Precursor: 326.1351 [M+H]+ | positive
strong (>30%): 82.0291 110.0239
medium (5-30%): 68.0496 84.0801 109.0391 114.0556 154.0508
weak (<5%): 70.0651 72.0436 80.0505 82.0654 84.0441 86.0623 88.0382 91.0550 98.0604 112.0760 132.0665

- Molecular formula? C14H19N3O6
- What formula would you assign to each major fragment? 154.0508 C7H8NO3+, 114.0556 C5H8NO2+, 110.0239 C5H4NO2+, 109.0391 C5H5N2O+, 84.0801 C5H10N+, 82.0654 C5H8N+, 82.0291 C4H4NO+, 68.0496 C4H6N+
- Which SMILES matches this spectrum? CC(=O)N(CC(=O)O)CC1CN(C(=O)c2cc(C)no2)CCO1
- MS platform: Bruker timsTOF Pro 2
- CE: 60 eV
- Collision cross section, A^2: 171.1
